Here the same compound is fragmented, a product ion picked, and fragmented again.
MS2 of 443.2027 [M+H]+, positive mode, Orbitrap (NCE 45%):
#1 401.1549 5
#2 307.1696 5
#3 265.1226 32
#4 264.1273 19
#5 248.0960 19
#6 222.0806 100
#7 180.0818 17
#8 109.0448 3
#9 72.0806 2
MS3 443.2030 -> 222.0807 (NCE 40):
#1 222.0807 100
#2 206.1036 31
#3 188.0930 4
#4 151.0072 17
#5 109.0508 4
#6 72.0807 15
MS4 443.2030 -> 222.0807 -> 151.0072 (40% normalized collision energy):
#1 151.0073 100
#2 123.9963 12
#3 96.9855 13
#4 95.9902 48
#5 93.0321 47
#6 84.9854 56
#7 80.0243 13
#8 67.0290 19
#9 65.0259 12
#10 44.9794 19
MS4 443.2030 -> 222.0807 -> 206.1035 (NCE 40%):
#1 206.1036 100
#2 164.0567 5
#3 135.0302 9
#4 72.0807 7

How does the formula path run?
C22H28FN6OS+ -(C13H16FNO)-> C9H12N5S+
Question: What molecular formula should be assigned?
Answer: C22H27FN6OS
Question: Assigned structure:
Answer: CC(C)Sc1nc(N2CCCC2)c2cnn(CCNC(=O)Cc3ccc(F)cc3)c2n1
